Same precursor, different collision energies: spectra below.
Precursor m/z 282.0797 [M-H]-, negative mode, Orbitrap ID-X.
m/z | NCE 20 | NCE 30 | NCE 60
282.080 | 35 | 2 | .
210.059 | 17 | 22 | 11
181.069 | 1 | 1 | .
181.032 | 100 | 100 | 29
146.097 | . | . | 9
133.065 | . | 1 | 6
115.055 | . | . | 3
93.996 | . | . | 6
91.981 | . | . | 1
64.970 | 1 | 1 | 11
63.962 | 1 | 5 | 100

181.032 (C9H9O2S-) is most intense at low collision energy but is overtaken by 63.962 (O2S-) at high collision energy.
Formula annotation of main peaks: 210.059 C10H12NO2S-; 181.032 C9H9O2S-; 64.970 HO2S-; 63.962 O2S-. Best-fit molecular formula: C13H17NO4S. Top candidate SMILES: C(=O)(O)C(C)N(C)S(=O)(=O)c1ccc2c(c1)CCC2.
